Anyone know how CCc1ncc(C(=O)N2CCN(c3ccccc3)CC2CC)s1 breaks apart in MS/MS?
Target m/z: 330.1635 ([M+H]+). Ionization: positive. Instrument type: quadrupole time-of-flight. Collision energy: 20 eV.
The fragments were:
140.017 / 100
330.164 / 82
183.059 / 19
189.139 / 12
112.022 / 8
259.090 / 7
237.106 / 3
287.122 / 3
148.113 / 2
CCS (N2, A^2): 184.0
